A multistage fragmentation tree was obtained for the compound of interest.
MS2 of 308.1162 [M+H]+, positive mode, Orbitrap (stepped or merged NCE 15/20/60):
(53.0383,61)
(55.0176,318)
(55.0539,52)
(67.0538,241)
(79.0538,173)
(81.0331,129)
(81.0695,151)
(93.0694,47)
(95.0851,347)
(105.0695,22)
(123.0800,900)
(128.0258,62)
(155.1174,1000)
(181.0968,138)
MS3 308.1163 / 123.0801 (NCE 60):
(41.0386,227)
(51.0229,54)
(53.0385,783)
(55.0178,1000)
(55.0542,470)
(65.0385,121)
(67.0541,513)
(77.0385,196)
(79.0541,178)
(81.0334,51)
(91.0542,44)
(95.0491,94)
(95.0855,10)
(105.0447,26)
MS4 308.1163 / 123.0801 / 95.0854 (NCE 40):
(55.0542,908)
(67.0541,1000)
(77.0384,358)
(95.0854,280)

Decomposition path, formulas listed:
C15H19ClN3O2+, minus C7H8ClN3O gives C8H11O+, minus CO gives C7H11+
{"formula": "C15H18ClN3O2", "class": "Benzene and substituted derivatives / N-phenylureas", "name": "2-(bicyclo[4.1.0]hept-7-ylcarbonyl)-N-(4-chlorophenyl)hydrazinecarboxamide", "smiles": "c1(Cl)ccc(NC(=O)NNC(=O)C2C3CCCCC32)cc1"}
